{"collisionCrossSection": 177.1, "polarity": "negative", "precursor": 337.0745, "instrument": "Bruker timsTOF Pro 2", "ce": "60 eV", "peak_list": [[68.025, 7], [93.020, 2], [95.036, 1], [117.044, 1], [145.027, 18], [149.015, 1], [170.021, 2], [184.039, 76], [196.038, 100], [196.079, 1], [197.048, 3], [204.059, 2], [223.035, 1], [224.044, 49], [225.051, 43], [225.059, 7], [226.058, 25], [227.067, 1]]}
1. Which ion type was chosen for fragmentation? [M-H]-
2. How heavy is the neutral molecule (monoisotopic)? 338.0813
3. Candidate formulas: C18H15N2O3P (-0.7 ppm), C15H13F3N4S (+1.4 ppm), C13H15F4N2O2P (+3.1 ppm), C9H15F5N4O2S (-5.4 ppm); 101 CHNOPSFCl formulas within 10 ppm
4. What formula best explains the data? C15H13F3N4S
5. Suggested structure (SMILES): FC(F)(F)c1cccc(C(NCc2ccsc2)c2nnc[nH]2)c1
